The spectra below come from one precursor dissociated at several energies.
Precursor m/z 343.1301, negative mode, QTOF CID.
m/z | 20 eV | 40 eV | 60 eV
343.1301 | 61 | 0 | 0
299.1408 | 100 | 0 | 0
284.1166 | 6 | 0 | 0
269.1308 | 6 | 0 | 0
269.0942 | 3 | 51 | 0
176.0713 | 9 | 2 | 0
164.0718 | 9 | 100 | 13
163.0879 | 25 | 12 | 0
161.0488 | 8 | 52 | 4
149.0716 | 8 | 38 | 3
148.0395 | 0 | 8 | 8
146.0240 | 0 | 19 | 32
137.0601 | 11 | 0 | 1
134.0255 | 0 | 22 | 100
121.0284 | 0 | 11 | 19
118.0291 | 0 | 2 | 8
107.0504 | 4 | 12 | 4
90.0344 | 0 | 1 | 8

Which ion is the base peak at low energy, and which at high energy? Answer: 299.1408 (C17H19N2O3-) and 134.0255 (C7H4NO2-), respectively.
{"adduct": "[M-H]-", "fragments": "299.1408 C17H19N2O3-; 269.0942 C15H13N2O3-; 164.0718 C9H10NO2-; 163.0879 C9H11N2O-; 161.0488 C9H7NO2-; 149.0716 C8H9N2O-; 146.0240 C8H4NO2-; 137.0601 C8H9O2-", "formula": "C18H20N2O5", "smiles": "COc1ccc(CN(C)C(=O)c2ccc(C(=O)O)c(C)n2)c(OC)c1"}
